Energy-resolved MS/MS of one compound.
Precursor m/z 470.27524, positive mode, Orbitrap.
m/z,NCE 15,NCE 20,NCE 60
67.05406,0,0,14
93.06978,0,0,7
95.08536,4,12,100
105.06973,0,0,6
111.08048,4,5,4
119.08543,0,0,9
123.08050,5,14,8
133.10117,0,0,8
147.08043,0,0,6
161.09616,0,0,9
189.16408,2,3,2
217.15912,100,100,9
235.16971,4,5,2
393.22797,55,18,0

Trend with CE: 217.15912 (C15H21O+) dominant early, 95.08536 (C7H11+) dominant late.
- Which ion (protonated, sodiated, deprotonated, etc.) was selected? [M+NH4]+
- Which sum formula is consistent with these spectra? C24H36O8
- What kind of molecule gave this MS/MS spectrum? Lipids and lipid-like molecules > Prenol lipids > Sesquiterpenoids
- Anyone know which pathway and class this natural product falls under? Terpenoids / Sesquiterpenoids
- Output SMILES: O(C(=O)C(C)(O)C(C)OC(C)=O)C1CCC2(C)CC(=O)C(=C(C)C)CC2C1(C)OC(C)=O
